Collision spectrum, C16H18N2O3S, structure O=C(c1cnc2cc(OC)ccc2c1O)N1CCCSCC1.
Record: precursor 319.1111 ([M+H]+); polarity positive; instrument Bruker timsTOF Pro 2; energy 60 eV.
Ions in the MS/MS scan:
peaks = {77.038: (5, "C6H5+"), 89.038: 5, 90.037: (9, "C3H8NS+"), 91.054: 10, 103.042: 15, 107.049: 5, 116.050: (3, "C8H6N+"), 118.069: (20, "C5H12NS+"), 119.050: 100, 131.037: (74, "C8H5NO+"), 146.060: (89, "C9H8NO+"), 158.060: (28, "C10H8NO+"), 159.032: (75, "C9H5NO2+"), 174.056: (27, "C10H8NO2+"), 187.028: 15, 202.051: (49, "C11H8NO3+")}
